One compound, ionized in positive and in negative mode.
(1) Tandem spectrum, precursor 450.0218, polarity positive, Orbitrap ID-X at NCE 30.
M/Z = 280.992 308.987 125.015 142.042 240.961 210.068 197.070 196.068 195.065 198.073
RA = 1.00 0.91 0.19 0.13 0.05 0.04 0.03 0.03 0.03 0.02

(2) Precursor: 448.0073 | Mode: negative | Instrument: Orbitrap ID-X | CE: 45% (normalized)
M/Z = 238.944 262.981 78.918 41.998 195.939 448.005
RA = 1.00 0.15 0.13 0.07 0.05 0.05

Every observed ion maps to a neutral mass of 449.0145 from 450.0218 as [M+H]+, 449.0146 from 448.0073 as [M-H]-.
Proposed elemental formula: C19H17BrClN3O3. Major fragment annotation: from the [M+H]+ precursor, 308.987 C12H10BrN2O3+; 280.992 C11H10BrN2O2+; 240.961 C8H6BrN2O2+; 142.042 C7H9ClN+; 125.015 C7H6Cl+. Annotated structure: O=C(CCCn1c(=O)[nH]c2ccc(Br)cc2c1=O)NCc1cccc(Cl)c1.
